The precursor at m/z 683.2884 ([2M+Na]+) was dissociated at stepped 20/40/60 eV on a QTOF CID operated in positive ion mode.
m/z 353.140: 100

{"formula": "C17H19FN4O2"}
